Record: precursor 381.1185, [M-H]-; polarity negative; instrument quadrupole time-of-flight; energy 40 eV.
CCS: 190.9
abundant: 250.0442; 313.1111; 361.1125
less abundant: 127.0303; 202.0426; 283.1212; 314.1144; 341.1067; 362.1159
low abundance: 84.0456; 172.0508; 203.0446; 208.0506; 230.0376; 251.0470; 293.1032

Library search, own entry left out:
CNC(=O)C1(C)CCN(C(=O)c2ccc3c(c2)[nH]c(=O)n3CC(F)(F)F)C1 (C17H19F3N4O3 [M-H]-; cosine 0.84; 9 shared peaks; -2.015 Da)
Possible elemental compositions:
C17H17F3N4O3 (+1.3 ppm), C14H21ClF6N2O (+2.9 ppm), C15H14F4N8 (-5.2 ppm); 135 CHNOPSFCl formulas within 10 ppm
Chemical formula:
C17H17F3N4O3
Exercise: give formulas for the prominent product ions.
361.1125 C17H15F2N4O3-, 341.1067 C17H14FN4O3-, 313.1111 C16H14FN4O2-, 127.0303 C8H3N2-, 84.0456 C4H6NO-
Losses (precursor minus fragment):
FH (hydrogen fluoride) to 361.1125
What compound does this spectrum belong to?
6-[3-(2-oxopyrrolidin-1-yl)azetidine-1-carbonyl]-1-(2,2,2-trifluoroethyl)-2,3-dihydro-1H-1,3-benzodiazol-2-one
Enter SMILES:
C1(N2CCCC2=O)CN(C(=O)c2ccc3[nH]c(=O)n(CC(F)(F)F)c3c2)C1
